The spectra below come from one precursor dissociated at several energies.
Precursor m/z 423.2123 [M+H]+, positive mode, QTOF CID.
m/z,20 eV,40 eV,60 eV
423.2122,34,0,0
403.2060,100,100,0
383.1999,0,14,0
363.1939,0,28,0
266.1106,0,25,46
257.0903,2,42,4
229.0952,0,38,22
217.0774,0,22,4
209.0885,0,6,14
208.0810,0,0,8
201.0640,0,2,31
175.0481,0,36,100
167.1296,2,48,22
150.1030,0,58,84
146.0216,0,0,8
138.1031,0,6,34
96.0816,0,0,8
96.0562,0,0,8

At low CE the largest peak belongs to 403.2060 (C20H25F2N6O+); by high CE, 175.0481 (C7H6F3N2+) is largest.
FORMULA	C20H25F3N6O
SMILES	O=C(NCc1nnc2n1CCCCC2)C1CCN(c2ccc(C(F)(F)F)cn2)CC1
